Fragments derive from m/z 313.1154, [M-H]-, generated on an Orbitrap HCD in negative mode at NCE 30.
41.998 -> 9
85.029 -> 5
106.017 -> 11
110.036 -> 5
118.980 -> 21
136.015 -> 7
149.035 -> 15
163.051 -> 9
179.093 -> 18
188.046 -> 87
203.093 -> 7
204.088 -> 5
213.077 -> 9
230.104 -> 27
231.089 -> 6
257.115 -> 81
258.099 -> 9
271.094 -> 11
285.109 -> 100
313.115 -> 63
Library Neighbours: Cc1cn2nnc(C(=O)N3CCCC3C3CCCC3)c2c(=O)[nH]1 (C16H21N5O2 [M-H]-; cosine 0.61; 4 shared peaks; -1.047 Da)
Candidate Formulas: C13H28ClO2PS (-3.0 ppm), C14H25Cl2FO2 (+3.5 ppm), C13H14N8O2 (-4.1 ppm), C11H22O10 (+4.4 ppm); 24 CHNOPSFCl formulas within 5 ppm
Formula: C13H14N8O2
Fragments: 230.104 C11H12N5O-, 213.077 C11H9N4O-, 204.088 C9H10N5O-, 41.998 CNO-
Diagnostic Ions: 41.998 = cyanate
Name: Molidustat
Smiles: O=c1c(-n2ccnn2)c[nH]n1-c1cc(N2CCOCC2)ncn1
